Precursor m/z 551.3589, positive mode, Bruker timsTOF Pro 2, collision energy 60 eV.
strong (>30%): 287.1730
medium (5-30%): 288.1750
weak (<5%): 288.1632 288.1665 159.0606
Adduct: [2M+Na]+
Neutral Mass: 264.1838
Formula: C15H24N2O2
